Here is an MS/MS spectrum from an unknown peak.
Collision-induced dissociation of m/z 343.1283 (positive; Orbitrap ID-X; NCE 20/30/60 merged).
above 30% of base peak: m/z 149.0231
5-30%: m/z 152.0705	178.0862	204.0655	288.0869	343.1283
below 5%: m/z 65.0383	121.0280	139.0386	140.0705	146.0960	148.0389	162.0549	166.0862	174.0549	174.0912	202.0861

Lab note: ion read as [M+H]+, so M = 343.1283 - 1.0073 = 342.1210 Da.
Filtering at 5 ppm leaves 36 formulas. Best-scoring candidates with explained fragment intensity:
C13H19ClN6O3 +0.9 ppm, 96%
C16H20F2N2O2S -1.0 ppm, 100%
C12H19N6O4P +1.4 ppm, 96%
C18H18N2O5 -1.6 ppm, 100%
C11H18N8O3S -3.6 ppm, 100%
Equal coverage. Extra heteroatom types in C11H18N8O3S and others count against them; C18H18N2O5 stands (-1.6 ppm, RDBE 11).
Product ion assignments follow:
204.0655 C11H10NO3+, loss of C7H9NO2
178.0862 C10H12NO2+, loss of C8H7NO3
152.0705 C8H10NO2+, loss of C10H9NO3
149.0231 C8H5O3+, loss of C10H14N2O2
148.0389 C8H6NO2+, loss of C10H13NO3
Fragment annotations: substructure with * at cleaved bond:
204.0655 *C1CN(C(=O)c2ccc3c(c2)OCO3)C1
178.0862 *CC(C*)Oc1cc(C)n(C)c(=O)c1
152.0705 *C(*)Oc1cc(C)n(C)c(=O)c1
149.0231 *C(=O)c1ccc2c(c1)OCO2
Result: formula C18H18N2O5, SMILES C1C(Oc2cc(C)n(C)c(=O)c2)CN1C(=O)c1ccc2c(c1)OCO2
